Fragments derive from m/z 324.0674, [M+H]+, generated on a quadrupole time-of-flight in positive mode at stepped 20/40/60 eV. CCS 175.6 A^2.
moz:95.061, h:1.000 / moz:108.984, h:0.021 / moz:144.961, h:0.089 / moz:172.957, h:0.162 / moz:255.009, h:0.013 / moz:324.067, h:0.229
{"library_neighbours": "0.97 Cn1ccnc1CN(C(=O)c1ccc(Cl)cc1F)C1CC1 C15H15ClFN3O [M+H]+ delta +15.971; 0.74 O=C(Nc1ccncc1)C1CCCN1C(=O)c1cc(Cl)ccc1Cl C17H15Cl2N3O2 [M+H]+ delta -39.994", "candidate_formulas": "C10H12ClF2N5O3 (+1.4 ppm), C8H14ClF4N5S (+2.1 ppm), C15H15Cl2N3O (+2.8 ppm); 80 CHNOPSFCl formulas within 10 ppm", "formula": "C15H15Cl2N3O", "precursor_ion": "C15H16Cl2N3O+", "fragments": "172.957 C7H3Cl2O+; 144.961 C6H3Cl2+; 95.061 C5H7N2+", "name": "3,5-dichloro-N-cyclopropyl-N-[(1-methyl-1H-imidazol-2-yl)methyl]benzamide", "smiles": "Cn1ccnc1CN(C(=O)c1cc(Cl)cc(Cl)c1)C1CC1"}
